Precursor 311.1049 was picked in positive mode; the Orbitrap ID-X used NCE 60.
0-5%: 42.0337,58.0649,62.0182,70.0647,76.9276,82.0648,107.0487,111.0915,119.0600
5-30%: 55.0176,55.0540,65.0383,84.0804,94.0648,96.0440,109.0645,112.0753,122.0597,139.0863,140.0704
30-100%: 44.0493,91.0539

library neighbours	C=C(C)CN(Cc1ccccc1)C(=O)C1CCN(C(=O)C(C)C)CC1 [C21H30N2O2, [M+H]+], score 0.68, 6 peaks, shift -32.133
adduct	[M+H]+
candidate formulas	C17H14F4O (-1.5 ppm), C13H20ClFO5 (-2.3 ppm), C12H20F2N2OS2 (-2.9 ppm), C14H18N2O4S (-3.6 ppm); 27 CHNOPSFCl formulas within 5 ppm
formula	C14H18N2O4S
fragments	91.0539 C7H7+; 55.0540 C4H7+; 44.0493 C2H6N+
diagnostic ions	84.0804 = tetrahydropyridinium (piperidine type)
smiles	Cc1ccccc1S(=O)(=O)NC(=O)C1CCN(C)C(=O)C1
